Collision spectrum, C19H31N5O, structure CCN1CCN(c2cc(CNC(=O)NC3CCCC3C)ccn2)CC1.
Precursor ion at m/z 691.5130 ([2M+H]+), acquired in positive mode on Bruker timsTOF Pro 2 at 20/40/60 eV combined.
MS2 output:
176.082=12.2,202.101=2.5,247.150=4.5,275.189=19.2,346.261=100.0
